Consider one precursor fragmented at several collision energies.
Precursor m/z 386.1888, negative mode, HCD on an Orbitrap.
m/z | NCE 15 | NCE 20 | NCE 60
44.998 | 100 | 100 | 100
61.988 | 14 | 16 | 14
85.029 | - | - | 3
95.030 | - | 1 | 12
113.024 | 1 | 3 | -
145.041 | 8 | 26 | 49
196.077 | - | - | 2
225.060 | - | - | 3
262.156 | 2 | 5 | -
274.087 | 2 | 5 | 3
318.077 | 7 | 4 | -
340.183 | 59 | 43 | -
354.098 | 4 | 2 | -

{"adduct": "[M+HCOO]-", "fragments": "340.183 C20H23FN3O-, 145.041 C8H5N2O-, 95.030 C6H4F-", "formula": "C20H24FN3O", "smiles": "CCN(CC)CCN1C(=O)c2ccccc2NC1c1cccc(F)c1"}
